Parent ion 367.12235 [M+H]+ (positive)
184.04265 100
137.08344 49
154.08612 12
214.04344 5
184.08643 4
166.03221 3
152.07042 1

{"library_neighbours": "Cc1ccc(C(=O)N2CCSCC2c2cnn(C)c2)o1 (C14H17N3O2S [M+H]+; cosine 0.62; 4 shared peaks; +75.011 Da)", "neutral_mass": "366.1150", "candidate_formulas": "C19H18N4O2S (+0.1 ppm), C19H15F5N2 (-1.3 ppm), C16H22ClF3N2S (+1.8 ppm), C16H25ClFO4P (-3.4 ppm), C11H22F3N2O6P (-4.6 ppm); 59 CHNOPSFCl formulas within 5 ppm", "formula": "C19H18N4O2S", "fragments": "214.04344 C11H8N3S+; 184.08643 C11H10N3+; 184.04265 C8H10NO2S+; 166.03221 C8H8NOS+; 137.08344 C8H11NO+", "rdbe": "13", "class": "Benzimidazoles / Sulfinylbenzimidazoles", "groups": "methoxy; benzene ring; pyridine; imidazole", "smiles": "COc1ccnc(C[S+]([O-])c2nc3ccc(-n4cccc4)cc3[nH]2)c1C", "instrument": "Orbitrap ID-X", "collision_energy": "NCE 20%"}
